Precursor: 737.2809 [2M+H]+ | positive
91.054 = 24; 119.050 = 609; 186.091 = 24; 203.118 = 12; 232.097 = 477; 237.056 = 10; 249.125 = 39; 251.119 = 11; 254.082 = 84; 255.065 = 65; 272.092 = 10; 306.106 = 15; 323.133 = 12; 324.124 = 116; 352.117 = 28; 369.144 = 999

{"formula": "C20H20N2O5", "precursor_ion": "C40H41N4O10+", "rdbe": "12", "groups": "carboxylic acid, amide, benzene ring, pyrrolidine", "smiles": "O=C(O)C1CCCN1C(=O)c1cccc(COc2ccccc2C(N)=O)c1", "instrument": "Bruker timsTOF Pro 2", "collision_energy": "20/40/60 eV combined", "ccs": "249.2"}
